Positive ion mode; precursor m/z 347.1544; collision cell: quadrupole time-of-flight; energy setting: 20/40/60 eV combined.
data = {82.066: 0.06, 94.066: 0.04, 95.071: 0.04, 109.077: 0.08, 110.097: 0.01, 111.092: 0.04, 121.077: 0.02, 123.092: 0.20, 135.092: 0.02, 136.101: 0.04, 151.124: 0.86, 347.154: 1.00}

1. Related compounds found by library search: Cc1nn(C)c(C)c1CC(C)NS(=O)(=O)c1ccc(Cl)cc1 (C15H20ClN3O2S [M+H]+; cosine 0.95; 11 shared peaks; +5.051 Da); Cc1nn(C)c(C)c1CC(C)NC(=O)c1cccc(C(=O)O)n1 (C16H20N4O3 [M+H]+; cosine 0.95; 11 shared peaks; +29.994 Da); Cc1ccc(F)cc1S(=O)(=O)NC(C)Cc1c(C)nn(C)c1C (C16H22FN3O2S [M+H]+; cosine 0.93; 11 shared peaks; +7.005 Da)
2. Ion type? [M+H]+
3. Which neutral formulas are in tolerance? C12H17F3N8O (-1.8 ppm), C17H22N4O2S (+2.2 ppm), C16H27ClN2O2S (-3.0 ppm), C13H22N4O7 (-5.0 ppm), C10H27N4O5PS (+9.1 ppm); 68 CHNOPSFCl formulas within 10 ppm
4. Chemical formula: C17H22N4O2S
5. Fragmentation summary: 151.124 C9H15N2+; 123.092 C7H11N2+; 109.077 C6H9N2+
6. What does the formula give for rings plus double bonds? 9
7. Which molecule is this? 5-cyano-2-methyl-N-[1-(1,3,5-trimethyl-1H-pyrazol-4-yl)propan-2-yl]benzene-1-sulfonamide
8. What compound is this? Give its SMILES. n1(C)nc(C)c(CC(C)NS(=O)(=O)c2cc(C#N)ccc2C)c1C
